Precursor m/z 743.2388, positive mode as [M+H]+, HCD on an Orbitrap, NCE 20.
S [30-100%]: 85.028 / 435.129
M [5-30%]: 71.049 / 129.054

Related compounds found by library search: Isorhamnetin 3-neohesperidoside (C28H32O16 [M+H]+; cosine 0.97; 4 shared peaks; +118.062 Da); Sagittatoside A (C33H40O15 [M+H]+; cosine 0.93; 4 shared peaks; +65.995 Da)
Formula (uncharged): C33H42O19
Precursor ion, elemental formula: C33H43O19+
What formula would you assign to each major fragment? 435.129 C21H23O10+, 129.054 C6H9O3+, 85.028 C4H5O2+, 71.049 C4H7O+
Hydrogen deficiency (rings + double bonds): 13
Annotated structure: CC1OC(OCC2OC(Oc3c(-c4ccc(OCCO)c(OCCO)c4)oc4cc(OCCO)cc(O)c4c3=O)C(O)C(O)C2O)C(O)C(O)C1O
Substance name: Troxerutin
